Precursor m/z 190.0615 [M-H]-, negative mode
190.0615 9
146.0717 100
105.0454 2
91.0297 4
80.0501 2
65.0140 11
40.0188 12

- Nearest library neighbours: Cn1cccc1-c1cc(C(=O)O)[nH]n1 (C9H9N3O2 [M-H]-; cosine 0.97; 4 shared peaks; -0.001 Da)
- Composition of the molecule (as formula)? C9H9N3O2
- What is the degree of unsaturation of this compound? 7
- Which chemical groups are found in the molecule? carboxylic acid; pyrazole
- Write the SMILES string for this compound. Cn1ccc(-c2cc(C(=O)O)[nH]n2)c1
- Which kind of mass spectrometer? Orbitrap ID-X
- Collision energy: NCE 15/20/60 merged
